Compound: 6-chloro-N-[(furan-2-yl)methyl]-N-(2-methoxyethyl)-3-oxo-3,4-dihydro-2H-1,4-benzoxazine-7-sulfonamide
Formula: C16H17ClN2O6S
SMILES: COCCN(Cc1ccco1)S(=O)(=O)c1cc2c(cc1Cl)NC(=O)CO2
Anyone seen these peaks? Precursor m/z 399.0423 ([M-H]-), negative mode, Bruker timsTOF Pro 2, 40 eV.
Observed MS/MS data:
big peaks: [180.9938]
mid-size peaks: [152.9990, 196.9890, 272.9748 [C9H6ClN2O4S-]]
small peaks: [145.0173, 244.9562, 371.0467 [C15H16ClN2O5S-], 399.0423 [C16H16ClN2O6S-]]
CCS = 186.7
